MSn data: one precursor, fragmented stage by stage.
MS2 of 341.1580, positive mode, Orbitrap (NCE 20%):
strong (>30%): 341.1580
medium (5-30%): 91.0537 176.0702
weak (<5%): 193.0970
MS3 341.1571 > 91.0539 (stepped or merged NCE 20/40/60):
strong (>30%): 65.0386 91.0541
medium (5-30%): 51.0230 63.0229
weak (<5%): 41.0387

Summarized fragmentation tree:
C16H20F3N4O+ -(C9H13F3N4O)-> C7H7+
Question: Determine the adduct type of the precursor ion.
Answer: [M+H]+
Question: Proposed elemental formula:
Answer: C16H19F3N4O
Question: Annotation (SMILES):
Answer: Cn1c(C(F)(F)F)nn(C2CCN(Cc3ccccc3)CC2)c1=O
Question: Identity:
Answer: 1-(1-benzylpiperidin-4-yl)-4-methyl-3-(trifluoromethyl)-4,5-dihydro-1H-1,2,4-triazol-5-one
